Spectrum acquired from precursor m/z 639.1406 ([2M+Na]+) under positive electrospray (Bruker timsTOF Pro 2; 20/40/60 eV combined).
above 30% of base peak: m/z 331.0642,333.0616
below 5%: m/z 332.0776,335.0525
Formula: C15H17ClN2OS
